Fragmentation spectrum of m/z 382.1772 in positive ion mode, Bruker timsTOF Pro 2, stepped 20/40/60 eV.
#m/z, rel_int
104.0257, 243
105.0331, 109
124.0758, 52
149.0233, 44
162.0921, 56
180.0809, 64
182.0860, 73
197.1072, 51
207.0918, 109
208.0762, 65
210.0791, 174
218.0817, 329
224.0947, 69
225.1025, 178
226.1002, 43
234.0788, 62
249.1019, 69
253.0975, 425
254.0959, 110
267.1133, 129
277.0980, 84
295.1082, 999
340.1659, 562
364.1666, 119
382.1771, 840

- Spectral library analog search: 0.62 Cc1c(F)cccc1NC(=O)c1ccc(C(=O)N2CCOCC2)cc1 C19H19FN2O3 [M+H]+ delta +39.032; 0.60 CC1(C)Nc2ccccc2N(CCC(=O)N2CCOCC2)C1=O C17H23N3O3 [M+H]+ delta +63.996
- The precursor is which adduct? [M+H]+
- Monoisotopic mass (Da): 381.1689
- Which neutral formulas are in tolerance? C19H28NO5P (-1.5 ppm), C21H23N3O4 (+2.8 ppm), C12H26F3N3O7 (-6.2 ppm); 76 CHNOPSFCl formulas within 10 ppm
- Candidate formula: C21H23N3O4
- Fragment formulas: 340.1659 C19H22N3O3+; 295.1082 C17H15N2O3+; 253.0975 C15H13N2O2+
- Peaks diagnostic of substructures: 105.0331 = benzoyl
- What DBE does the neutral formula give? 12
- SMILES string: CC(=O)Nc1cccc(NC(=O)c2ccc(C(=O)N3CCOCC3)cc2)c1C
